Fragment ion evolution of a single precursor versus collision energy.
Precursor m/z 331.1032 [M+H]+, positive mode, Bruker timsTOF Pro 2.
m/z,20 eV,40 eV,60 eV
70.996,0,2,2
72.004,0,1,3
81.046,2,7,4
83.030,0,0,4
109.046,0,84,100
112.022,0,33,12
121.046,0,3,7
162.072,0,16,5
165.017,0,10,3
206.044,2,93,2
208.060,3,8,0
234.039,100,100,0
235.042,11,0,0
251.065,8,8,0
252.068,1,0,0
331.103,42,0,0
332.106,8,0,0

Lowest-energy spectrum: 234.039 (C12H9FNOS+) on top. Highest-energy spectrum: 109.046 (C7H6F+) on top.
{"fragments": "234.039 C12H9FNOS+; 206.044 C11H9FNS+; 109.046 C7H6F+", "formula": "C16H15FN4OS", "smiles": "Cc1nc(Cc2ccc(F)cc2)sc1C(=O)NCc1cc[nH]n1"}
